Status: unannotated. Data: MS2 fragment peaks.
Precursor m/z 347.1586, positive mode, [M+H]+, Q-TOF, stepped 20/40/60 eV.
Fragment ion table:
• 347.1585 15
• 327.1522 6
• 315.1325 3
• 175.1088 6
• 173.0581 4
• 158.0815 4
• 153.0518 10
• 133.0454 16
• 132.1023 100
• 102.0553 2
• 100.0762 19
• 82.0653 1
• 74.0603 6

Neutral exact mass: 346.1504
Identify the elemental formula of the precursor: C16H22F3N2O3+
Fragment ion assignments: 327.1522 C16H21F2N2O3+, 175.1088 C7H15N2O3+, 173.0581 C9H8F3+, 158.0815 C7H12NO3+, 132.1023 C6H14NO2+, 100.0762 C5H10NO+, 74.0603 C3H8NO+
Calculated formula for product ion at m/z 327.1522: C16H21F2N2O3+
From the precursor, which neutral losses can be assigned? FH (hydrogen fluoride) to 327.1522
Diagnostic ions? 100.0762 = methylene-morpholinium
Molecular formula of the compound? C16H21F3N2O3
Calc. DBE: 6
Key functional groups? methoxy, urea, benzene ring, morpholine, trifluoromethyl
In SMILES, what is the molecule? C(F)(F)(F)c1ccccc1C(C)NC(=O)N1CCOC(COC)C1
